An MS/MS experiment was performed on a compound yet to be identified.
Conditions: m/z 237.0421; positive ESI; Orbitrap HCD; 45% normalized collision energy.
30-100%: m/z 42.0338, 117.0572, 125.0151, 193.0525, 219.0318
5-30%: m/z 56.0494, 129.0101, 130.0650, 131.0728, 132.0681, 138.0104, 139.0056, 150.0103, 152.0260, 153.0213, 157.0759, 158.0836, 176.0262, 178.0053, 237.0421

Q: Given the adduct [M+H]+, what is the neutral mass? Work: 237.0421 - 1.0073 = 236.0348 Da.
5 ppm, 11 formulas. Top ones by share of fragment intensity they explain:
C10H9N2O3P -1.1 ppm, 98%
C11H9ClN2O2 -1.8 ppm, 100%
C7H7F3N4S +2.0 ppm, 44%
C6H6F2N4O4 -3.8 ppm, 48%
best_formula=C11H9ClN2O2 ppm_error=-1.8 rdbe=8
The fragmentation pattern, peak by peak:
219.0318 C11H8ClN2O+, loss of water (H2O)
193.0525 C10H10ClN2+, loss of carbon dioxide (CO2)
176.0262 C10H7ClN+, loss of CH3NO2
158.0836 C10H10N2+, loss of CClO2
157.0759 C10H9N2+, loss of CHClO2
125.0151 C7H6Cl+, loss of C4H4N2O2; chlorobenzyl
Product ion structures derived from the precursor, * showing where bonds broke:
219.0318 *C(=O)c1cn(-c2ccc(Cl)cc2)nc1C
193.0525 *c1cn(-c2ccc(Cl)cc2)nc1C
158.0836 *c1ccc(-n2cc(*)c(C)n2)cc1
157.0759 *c1ccc(-n2cc(*)c(C)n2)cc1
Spectrum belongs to 1-(4-chlorophenyl)-3-methyl-1H-pyrazole-4-carboxylic acid (C11H9ClN2O2); structure given as Cc1nn(-c2ccc(Cl)cc2)cc1C(=O)O.
